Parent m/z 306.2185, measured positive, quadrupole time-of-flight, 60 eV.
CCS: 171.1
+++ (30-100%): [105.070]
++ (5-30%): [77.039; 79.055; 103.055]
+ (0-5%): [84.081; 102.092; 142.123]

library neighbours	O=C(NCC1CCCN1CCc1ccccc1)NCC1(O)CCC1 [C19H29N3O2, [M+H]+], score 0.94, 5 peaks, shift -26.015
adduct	[M+H]+
formula	C17H27N3O2
smiles	CC(CNC(=O)NCCc1ccccc1)N1CCOCC1C
name	1-[2-(3-methylmorpholin-4-yl)propyl]-3-(2-phenylethyl)urea
